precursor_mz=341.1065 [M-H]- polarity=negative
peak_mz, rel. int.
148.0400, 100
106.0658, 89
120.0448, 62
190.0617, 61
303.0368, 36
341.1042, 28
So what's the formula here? C19H19ClN2O2. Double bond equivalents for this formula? 11. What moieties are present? imide; secondary amine; benzene ring; aryl chloride. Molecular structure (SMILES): Cc1ccc(N2C(=O)CC(NCCc3ccc(Cl)cc3)C2=O)cc1. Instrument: Orbitrap ID-X. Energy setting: stepped or merged NCE 20/30/60.
